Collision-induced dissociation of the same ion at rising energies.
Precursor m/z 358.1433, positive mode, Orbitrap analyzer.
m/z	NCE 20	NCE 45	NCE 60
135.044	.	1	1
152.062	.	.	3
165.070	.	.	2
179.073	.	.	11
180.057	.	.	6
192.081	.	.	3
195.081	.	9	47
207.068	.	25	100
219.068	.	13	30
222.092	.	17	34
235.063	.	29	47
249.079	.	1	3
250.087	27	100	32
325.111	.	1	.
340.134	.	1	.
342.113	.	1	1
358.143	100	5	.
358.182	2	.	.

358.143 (C23H20NO3+) dominates at low energy and 207.068 (C14H9NO+) at high energy.
ADDUCT: [M+H]+
FRAGMENTS: 250.087 C16H12NO2+; 235.063 C15H9NO2+; 222.092 C15H12NO+; 219.068 C15H9NO+; 207.068 C14H9NO+; 195.081 C14H11O+
FORMULA: C23H19NO3
CLASS: Benzene and substituted derivatives / Diphenylmethanes
SMILES: COc1ccc(C(=C2C(=O)Nc3ccccc32)c2ccc(OC)cc2)cc1
